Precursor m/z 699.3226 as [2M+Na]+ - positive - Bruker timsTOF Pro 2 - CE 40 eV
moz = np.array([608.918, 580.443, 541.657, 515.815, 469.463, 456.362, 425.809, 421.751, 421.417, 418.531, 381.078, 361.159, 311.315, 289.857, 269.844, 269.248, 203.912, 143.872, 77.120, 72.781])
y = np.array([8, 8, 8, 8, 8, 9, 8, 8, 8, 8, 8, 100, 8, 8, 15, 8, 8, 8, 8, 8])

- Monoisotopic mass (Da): 338.1664
- Formula: C17H26N2O3S
